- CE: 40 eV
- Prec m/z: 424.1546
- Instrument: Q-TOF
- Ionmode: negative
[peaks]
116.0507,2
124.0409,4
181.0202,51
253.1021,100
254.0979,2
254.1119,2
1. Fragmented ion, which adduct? [M+HCOO]-
2. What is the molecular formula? C18H25N3O4S
3. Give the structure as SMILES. O=C1CCC(CC(=O)N2CCc3cc(S(=O)(=O)N(CC)CC)ccc32)N1
4. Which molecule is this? N,N-diethyl-1-[2-(5-oxopyrrolidin-2-yl)acetyl]-2,3-dihydro-1H-indole-5-sulfonamide
